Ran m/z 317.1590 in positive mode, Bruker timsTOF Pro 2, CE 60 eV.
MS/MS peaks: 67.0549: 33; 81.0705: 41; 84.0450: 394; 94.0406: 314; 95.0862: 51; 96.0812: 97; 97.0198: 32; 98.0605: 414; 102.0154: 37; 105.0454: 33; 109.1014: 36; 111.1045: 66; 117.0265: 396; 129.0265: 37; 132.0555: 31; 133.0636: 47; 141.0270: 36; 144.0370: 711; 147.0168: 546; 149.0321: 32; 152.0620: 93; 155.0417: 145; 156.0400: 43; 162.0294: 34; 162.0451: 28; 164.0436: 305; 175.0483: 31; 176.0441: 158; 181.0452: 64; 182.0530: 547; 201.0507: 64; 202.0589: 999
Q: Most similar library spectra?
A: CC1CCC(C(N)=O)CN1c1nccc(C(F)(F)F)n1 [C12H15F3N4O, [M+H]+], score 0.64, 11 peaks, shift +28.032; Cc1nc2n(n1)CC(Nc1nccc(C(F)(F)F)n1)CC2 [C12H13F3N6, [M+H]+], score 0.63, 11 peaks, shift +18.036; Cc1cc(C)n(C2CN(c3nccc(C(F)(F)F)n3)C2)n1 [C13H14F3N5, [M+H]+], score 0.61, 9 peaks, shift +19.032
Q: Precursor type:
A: [M+H]+
Q: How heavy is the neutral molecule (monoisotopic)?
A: 316.1511
Q: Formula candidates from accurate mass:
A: C14H19F3N4O (+2.0 ppm), C12H25FO8 (-5.1 ppm), C13H21FN4O4 (-9.4 ppm); 38 CHNOPSFCl formulas within 10 ppm
Q: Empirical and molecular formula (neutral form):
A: C14H19F3N4O
Q: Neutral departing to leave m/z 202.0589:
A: C6H13NO
Q: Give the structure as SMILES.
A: CC(C)(C)C1NC(=O)CCC1Nc1nccc(C(F)(F)F)n1
